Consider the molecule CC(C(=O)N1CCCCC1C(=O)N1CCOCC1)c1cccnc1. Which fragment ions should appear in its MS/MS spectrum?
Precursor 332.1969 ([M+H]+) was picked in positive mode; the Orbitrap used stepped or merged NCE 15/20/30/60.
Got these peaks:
<mz_array>56.0493 84.0806 106.0650 134.0599 217.1337 245.1285</mz_array>
<intensity_array>3 100 26 6 38 95</intensity_array>
